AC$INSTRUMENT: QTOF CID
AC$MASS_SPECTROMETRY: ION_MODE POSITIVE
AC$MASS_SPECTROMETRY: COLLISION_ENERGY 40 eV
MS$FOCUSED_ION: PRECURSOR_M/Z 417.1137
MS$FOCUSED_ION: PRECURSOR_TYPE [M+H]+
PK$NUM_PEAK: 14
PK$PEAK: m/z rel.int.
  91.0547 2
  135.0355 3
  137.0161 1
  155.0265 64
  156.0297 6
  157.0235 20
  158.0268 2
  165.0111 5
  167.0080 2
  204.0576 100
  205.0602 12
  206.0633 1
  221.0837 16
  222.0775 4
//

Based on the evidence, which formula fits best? C20H18ClFN4O3
Give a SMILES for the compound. c1(C(CC(=O)OC)NC(=O)c2nc(C)n(-c3ccc(F)cc3)n2)ccc(Cl)cc1
